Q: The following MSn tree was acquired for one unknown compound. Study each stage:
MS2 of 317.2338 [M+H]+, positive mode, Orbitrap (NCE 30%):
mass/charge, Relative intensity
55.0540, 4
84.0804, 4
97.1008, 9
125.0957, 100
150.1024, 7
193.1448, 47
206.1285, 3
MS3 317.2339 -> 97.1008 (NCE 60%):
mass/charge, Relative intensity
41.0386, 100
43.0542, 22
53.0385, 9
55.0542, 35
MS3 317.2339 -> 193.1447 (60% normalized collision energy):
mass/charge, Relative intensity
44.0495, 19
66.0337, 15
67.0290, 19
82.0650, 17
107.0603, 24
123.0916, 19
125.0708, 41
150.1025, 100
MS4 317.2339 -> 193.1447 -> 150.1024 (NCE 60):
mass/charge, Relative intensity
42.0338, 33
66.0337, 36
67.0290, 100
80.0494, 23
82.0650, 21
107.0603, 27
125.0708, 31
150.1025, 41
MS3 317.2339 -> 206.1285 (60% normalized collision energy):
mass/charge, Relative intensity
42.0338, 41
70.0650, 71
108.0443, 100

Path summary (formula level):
C18H29N4O+ -(C11H16N4O)-> C7H13+
C18H29N4O+ -(C8H12O)-> C10H17N4+ -(C2H5N)-> C8H12N3+
FORMULA	C18H28N4O
SMILES	Cc1cc(C)nc(N2CCN(C(=O)C3C(C)(C)C3(C)C)CC2)n1
